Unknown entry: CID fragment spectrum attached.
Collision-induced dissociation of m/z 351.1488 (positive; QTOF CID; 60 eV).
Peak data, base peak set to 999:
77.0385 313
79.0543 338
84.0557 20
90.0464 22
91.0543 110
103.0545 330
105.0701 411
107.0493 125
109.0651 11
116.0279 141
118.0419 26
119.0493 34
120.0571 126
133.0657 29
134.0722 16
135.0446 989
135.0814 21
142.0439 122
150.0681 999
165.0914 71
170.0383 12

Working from [M+H]+: M = 351.1488 - 1.0073 = 350.1415 Da.
Elemental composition C16H22N4O3S (+0.7 ppm, RDBE 8), picked from 70 formulas within 10 ppm.
Explained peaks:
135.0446 C8H7O2+, loss of C8H16N4OS
116.0279 C3H6N3S+, loss of C13H17NO3
107.0493 C7H7O+, loss of C9H16N4O2S
105.0701 C8H9+, loss of C8H14N4O3S
103.0545 C8H7+, loss of C8H16N4O3S
79.0543 C6H7+, loss of C10H16N4O3S
77.0385 C6H5+, loss of C10H18N4O3S; phenyl
Identification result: N-[1-(2,5-dimethoxyphenyl)ethyl]-2-[(4-methyl-4H-1,2,4-triazol-3-yl)sulfanyl]propanamide (C16H22N4O3S) with SMILES COc1ccc(OC)c(C(C)NC(=O)C(C)Sc2nncn2C)c1.
